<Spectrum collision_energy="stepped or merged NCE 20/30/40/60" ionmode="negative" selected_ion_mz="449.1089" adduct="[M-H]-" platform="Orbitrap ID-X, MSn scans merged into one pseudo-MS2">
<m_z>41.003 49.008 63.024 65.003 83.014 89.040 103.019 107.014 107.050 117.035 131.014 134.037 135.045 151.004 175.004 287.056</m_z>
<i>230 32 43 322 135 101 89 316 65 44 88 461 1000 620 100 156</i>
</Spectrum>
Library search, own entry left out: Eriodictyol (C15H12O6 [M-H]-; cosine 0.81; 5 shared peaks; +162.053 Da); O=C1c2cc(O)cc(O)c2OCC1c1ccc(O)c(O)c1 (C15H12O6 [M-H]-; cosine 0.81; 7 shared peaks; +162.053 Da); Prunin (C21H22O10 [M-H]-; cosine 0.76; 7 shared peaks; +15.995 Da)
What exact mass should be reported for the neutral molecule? 450.1162
Which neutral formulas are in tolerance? C21H22O11 (-0.1 ppm), C23H16F6N2O (-1.1 ppm), C23H22ClF3N2S (+3.9 ppm); 159 CHNOPSFCl formulas within 5 ppm
Based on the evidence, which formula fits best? C21H22O11
Interpreted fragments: 287.056 C15H11O6-, 151.004 C7H3O4-, 135.045 C8H7O2-, 134.037 C8H6O2-, 107.014 C6H3O2-, 83.014 C4H3O2-, 65.003 C4HO-, 41.003 C2HO-
What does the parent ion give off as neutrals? C6H10O5 (an anhydrohexose) to 287.056
Class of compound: Phenylpropanoids and polyketides > Flavonoids > Flavonoid glycosides
Structure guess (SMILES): O=C1CC(c2ccc(O)c(O)c2)Oc2cc(OC3OC(CO)C(O)C(O)C3O)cc(O)c21
Which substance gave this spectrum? Eriodictyol-7-O-glucoside
Where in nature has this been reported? Viscum coloratum, Viscum articulatum, Mentha x piperita and 3 more
